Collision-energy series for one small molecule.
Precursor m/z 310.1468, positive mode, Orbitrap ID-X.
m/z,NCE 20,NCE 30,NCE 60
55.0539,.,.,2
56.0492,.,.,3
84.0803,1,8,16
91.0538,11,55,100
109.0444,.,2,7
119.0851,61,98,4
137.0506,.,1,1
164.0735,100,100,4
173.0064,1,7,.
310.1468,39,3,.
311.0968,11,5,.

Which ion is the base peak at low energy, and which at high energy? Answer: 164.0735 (C6H14NO2S+) and 91.0538 (C7H7+), respectively.
Question: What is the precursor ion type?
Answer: [M+H]+
Question: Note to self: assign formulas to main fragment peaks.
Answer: 164.0735 C6H14NO2S+; 119.0851 C9H11+; 91.0538 C7H7+; 84.0803 C5H10N+
Question: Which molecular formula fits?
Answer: C16H23NO3S
Question: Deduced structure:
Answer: CCC(C(=O)N1CCC(S(C)(=O)=O)CC1)c1ccccc1
